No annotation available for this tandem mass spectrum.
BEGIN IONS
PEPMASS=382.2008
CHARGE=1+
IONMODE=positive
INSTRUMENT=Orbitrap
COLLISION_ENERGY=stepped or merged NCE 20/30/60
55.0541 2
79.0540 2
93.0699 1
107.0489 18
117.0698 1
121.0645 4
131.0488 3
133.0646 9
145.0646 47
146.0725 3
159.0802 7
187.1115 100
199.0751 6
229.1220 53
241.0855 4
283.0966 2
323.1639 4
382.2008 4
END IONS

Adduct [M+NH4]+ -> M = 382.2008 - 18.0338 = 364.1670 Da
36 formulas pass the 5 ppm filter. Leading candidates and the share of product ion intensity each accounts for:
C23H24O4 -1.3 ppm, 100%
C17H25N4O3P +1.5 ppm, 98%
C16H21FN6O3 +2.9 ppm, 98%
C16H24N6O2S -3.2 ppm, 99%
best_formula=C23H24O4 ppm_error=-1.3 rdbe=12
The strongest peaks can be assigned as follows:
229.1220 C15H17O2+, loss of C8H11NO2
199.0751 C13H11O2+, loss of C10H17NO2
187.1115 C13H15O+, loss of C10H13NO3
159.0802 C11H11O+, loss of C12H17NO3
145.0646 C10H9O+, loss of C13H19NO3
133.0646 C9H9O+, loss of C14H19NO3
107.0489 C7H7O+, loss of C16H21NO3
Our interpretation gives cyclofenil (C23H24O4): CC(=O)Oc1ccc(C(=C2CCCCC2)c2ccc(OC(C)=O)cc2)cc1
How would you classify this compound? Benzenoids > Benzene and substituted derivatives > Diphenylmethanes
